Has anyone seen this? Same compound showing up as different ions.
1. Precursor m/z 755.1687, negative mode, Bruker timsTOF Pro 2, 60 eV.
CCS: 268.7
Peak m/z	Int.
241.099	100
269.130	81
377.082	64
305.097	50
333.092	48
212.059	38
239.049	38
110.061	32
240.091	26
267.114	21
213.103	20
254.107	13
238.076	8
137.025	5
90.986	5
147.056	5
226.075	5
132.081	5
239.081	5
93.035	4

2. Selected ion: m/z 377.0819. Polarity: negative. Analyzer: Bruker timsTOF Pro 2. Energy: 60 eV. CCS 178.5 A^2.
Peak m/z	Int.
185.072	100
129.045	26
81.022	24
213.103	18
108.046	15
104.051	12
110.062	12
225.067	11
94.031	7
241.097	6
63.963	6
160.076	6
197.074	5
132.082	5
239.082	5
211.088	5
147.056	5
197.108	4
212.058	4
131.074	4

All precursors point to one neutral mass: 378.0880 from 755.1687 as [2M-H]-, 378.0892 from 377.0819 as [M-H]-.
Top-ranked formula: C17H18N2O6S. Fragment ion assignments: from the [2M-H]- precursor, 269.130 C16H17N2O2-; 267.114 C16H15N2O2-; 241.099 C14H13N2O2-; 239.049 C10H11N2O3S-; 110.061 C6H8NO-. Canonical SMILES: Cc1oc(CNC(=O)c2ccc(N3CCCS3(=O)=O)cc2)cc1C(=O)O. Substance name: 5-({[4-(1,1-dioxo-1lambda6,2-thiazolidin-2-yl)phenyl]formamido}methyl)-2-methylfuran-3-carboxylic acid.
